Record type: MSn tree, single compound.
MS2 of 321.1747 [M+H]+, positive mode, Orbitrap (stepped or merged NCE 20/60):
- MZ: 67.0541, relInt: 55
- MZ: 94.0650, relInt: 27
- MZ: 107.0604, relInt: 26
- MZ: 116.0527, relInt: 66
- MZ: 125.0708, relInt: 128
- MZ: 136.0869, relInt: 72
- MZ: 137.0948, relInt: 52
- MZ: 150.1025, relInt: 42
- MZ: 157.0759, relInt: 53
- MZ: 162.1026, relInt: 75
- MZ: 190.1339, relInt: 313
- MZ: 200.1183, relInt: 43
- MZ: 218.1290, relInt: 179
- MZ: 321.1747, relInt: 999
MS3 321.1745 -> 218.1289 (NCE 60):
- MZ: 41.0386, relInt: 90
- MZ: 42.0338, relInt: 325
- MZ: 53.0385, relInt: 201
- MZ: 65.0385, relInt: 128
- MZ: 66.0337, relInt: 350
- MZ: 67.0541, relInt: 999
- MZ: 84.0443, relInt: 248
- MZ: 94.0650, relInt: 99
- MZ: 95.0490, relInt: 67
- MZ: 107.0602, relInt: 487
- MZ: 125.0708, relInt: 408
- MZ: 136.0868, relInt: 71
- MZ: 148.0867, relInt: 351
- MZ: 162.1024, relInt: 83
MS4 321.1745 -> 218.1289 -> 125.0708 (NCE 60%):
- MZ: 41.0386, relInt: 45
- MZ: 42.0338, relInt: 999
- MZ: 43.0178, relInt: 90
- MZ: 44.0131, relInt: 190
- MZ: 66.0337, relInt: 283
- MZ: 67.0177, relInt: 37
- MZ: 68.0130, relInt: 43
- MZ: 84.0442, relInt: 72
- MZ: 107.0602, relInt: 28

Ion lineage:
C16H25N4OS+ -(C4H9NS)-> C12H16N3O+ -(C6H7N)-> C6H9N2O+
Molecular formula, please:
C16H24N4OS
Translate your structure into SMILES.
c1(C)cc(N2CCCC(C(=O)N3CCSCC3)C2)nc(C)n1
